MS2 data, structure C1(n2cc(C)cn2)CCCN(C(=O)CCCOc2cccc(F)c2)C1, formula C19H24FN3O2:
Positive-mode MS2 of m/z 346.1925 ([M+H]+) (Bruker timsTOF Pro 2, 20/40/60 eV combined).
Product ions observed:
strong at m/z 84.081 [C5H10N+] 346.193 [C19H25FN3O2+].
medium at m/z 152.108 166.135 234.161 [C13H20N3O+] 264.140 [C15H19FNO2+].
weak at m/z 69.034 [C4H5O+] 110.060 [C6H8NO+].
